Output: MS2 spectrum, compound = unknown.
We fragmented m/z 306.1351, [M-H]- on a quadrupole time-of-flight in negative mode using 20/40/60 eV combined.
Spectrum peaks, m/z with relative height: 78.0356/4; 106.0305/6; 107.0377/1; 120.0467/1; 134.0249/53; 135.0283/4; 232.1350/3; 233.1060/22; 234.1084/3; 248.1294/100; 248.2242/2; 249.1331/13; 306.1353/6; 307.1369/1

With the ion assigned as [M-H]-, the free molecule has mass 306.1351 + 1.0073 = 307.1424.
25 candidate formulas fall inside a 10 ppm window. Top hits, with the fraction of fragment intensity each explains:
C16H21NO5 +1.3 ppm, 87%
C14H23F2NO2S +2.0 ppm, 71%
C11H22ClN5O3 +4.1 ppm, 63%
C10H22N5O4P +4.7 ppm, 66%
C9H18FN7O4 +6.3 ppm, 72%
Record: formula C16H21NO5; mass accuracy +1.3 ppm; RDBE 7; chosen by fragment support.
Product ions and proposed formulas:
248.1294 C14H18NO3-, loss of C2H2O2
233.1060 C13H15NO3-, loss of C3H5O2
134.0249 C7H4NO2-, loss of C9H16O3
78.0356 C5H4N-, loss of C11H16O5
Annotated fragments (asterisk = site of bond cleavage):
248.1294 *Oc1ccc(N(C)C(=O)C2CCCOC2C)cc1
Spectrum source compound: CC1OCCCC1C(=O)N(C)c1ccc(OCC(=O)O)cc1, C16H21NO5.
Stereochemistry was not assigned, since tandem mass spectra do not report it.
